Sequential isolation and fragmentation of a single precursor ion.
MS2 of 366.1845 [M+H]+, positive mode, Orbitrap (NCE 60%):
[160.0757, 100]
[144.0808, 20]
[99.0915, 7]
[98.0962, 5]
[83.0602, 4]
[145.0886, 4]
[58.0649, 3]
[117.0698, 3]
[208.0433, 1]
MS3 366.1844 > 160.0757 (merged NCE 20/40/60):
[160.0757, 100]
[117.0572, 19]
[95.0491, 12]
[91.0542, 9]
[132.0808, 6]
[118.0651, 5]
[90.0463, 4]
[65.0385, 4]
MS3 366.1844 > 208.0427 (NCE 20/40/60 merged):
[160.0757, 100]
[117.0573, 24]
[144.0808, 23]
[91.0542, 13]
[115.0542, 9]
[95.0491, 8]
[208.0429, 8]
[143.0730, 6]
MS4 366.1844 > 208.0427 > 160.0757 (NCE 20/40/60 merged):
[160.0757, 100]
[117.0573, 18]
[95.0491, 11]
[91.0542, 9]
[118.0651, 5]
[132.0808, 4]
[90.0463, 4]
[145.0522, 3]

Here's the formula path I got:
C18H28N3O3S+ -(C8H18N2O)-> C10H10NO2S+ -(OS)-> C10H10NO+
Question: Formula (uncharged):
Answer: C18H27N3O3S
Question: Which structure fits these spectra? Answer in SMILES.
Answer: C1CN(S(=O)(=O)c2c(C)n(C)c3ccccc23)CCN1CC(C)(C)O
